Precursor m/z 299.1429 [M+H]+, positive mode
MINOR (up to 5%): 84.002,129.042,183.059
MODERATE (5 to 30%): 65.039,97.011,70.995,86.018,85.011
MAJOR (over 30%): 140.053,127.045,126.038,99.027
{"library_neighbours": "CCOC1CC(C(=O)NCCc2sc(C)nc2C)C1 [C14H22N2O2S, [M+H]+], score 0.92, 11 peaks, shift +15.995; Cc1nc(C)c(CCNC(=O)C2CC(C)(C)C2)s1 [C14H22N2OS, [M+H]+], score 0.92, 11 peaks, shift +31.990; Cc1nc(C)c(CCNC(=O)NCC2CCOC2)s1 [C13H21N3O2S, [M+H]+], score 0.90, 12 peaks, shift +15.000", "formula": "C14H22N2O3S", "fragments": "140.053 C7H10NS+, 127.045 C6H9NS+, 126.038 C6H8NS+", "smiles": "COC1(C(=O)NCCc2sc(C)nc2C)CCOCC1", "instrument": "Bruker timsTOF Pro 2", "collision_energy": "60 eV", "ccs": "168.7"}
